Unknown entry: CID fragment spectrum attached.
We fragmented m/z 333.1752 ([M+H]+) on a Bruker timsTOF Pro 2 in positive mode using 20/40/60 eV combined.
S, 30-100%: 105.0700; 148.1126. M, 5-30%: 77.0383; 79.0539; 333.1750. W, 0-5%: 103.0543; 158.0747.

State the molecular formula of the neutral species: C17H24N4OS. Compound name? 2-{methyl[(3-methylphenyl)methyl]amino}-N-[5-(2-methylpropyl)-1,3,4-thiadiazol-2-yl]acetamide. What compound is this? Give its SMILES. c1(CC(C)C)nnc(NC(=O)CN(C)Cc2cccc(C)c2)s1.
